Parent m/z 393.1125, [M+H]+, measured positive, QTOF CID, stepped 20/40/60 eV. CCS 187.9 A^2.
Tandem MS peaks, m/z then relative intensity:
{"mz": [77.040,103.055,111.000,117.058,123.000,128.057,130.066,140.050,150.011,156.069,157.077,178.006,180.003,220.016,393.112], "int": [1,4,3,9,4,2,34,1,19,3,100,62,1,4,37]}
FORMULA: C21H17ClN4O2
SMILES: Cc1onc(-c2ccccc2Cl)c1C(=O)NCc1ccccc1-n1cccn1
